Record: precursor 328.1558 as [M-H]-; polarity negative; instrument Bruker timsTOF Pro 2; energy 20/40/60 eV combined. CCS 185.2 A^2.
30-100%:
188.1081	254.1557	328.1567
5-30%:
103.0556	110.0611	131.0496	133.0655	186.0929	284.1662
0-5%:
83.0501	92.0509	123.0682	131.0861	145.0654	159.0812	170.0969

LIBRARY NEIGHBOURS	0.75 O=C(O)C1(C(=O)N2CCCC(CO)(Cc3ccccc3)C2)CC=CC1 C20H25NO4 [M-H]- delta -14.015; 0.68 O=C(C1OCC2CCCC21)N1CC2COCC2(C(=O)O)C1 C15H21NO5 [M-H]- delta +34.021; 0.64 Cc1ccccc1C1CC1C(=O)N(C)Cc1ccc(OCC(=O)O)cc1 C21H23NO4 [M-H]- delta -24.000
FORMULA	C19H23NO4
FRAGMENTS	254.1557 C17H20NO-; 188.1081 C12H14NO-; 186.0929 C12H12NO-
SMILES	C(O)C1CN(Cc2cc(C)c(C(=O)O)o2)CCC1c1ccccc1
